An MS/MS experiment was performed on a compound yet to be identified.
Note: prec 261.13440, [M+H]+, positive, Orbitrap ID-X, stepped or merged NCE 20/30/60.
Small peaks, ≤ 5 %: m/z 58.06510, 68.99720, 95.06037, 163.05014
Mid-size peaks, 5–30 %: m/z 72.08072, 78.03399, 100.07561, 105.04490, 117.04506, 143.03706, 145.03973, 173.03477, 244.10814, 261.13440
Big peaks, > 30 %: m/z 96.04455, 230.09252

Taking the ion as [M+H]+, the neutral mass is 261.13440 - 1.0073 = 260.1271 Da.
How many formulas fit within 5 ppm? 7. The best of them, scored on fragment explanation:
C13H16N4O2 -0.8 ppm, 100%
C10H20ClF3N2 +1.6 ppm, 51%
C8H17ClN8 +2.5 ppm, 54%
C8H16F4N4O +4.2 ppm, 6%
C8H17ClN8 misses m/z 96.04455; C13H16N4O2 gets it as C5H6NO+.
Record: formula C13H16N4O2; mass accuracy -0.8 ppm; RDBE 8; chosen by fragment support.
Annotated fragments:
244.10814 C13H14N3O2+, loss of ammonia (H3N)
230.09252 C12H12N3O2+, loss of methylamine (CH5N)
145.03973 C8H5N2O+, loss of C5H12N2O
105.04490 C6H5N2+, loss of C7H12N2O2
96.04455 C5H6NO+, loss of C8H11N3O
Hence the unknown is CNC(C)CNC(=O)c1cc(-c2ccccn2)no1, corresponding to C13H16N4O2.
